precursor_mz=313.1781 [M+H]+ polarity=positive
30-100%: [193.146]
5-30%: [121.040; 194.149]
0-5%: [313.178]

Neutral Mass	312.1699
Formula	C16H20N6O
Fragments	193.146 C10H17N4+; 121.040 C6H5N2O+
Smiles	O=C(Nc1cccnc1)N1CCC(c2nnc3n2CCC3)CC1
Instrument	Bruker timsTOF Pro 2
Collision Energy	20 eV
Ccs	173.9
